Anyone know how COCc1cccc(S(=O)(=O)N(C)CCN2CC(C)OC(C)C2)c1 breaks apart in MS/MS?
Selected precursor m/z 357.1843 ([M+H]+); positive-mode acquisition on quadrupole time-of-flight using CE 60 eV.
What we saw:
strong (>30%): 89.039 [C7H5+]
medium (5-30%): 142.124 [C8H16NO+] 128.108 [C7H14NO+] 121.065 [C8H9O+] 110.097 [C7H12N+] 96.082 [C6H10N+] 91.055 [C7H7+] 84.082 [C5H10N+] 77.040 [C6H5+]
weak (<5%): 124.113 [C8H14N+] 100.076 [C5H10NO+] 98.097 [C6H12N+] 85.089 [C5H11N+] 70.066 [C4H8N+]
CCS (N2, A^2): 184.7
